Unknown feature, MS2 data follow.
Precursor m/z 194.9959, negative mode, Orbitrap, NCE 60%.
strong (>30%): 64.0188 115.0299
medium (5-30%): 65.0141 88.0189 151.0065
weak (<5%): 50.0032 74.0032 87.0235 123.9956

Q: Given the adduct [M-H]-, what is the neutral mass? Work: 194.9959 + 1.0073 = 196.0032 Da.
Elemental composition C8H5ClN2O2 (-4.0 ppm, RDBE 7), picked from 5 formulas within 5 ppm.
Identify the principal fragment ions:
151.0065 C7H4ClN2-, loss of carbon dioxide (CO2)
115.0299 C7H3N2-, loss of CHClO2
Candidate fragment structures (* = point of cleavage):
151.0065 *c1n[nH]c2ccc(Cl)cc12
115.0299 *c1ccc2[nH]nc(*)c2c1
Answer: C8H5ClN2O2, O=C(O)c1n[nH]c2ccc(Cl)cc12
